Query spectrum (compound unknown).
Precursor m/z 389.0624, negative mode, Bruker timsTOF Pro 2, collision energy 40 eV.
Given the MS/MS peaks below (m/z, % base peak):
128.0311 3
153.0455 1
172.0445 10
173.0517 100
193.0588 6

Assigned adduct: [M-H]-. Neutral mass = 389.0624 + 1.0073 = 390.0697 Da.
formula_candidates=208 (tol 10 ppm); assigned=C18H13ClF2N4O2; error=+0.4 ppm; rdbe=13
Breaking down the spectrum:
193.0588 C10H7F2N2-, loss of C8H5ClN2O2
173.0517 C10H6FN2-, loss of C8H6ClFN2O2
Putative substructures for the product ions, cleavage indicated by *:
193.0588 *c1cc(C)n(-c2ccc(F)cc2F)n1
Identified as Cc1cc(C(=O)Nc2ccc(C(N)=O)c(Cl)c2)nn1-c1ccc(F)cc1F (molecular formula C18H13ClF2N4O2).
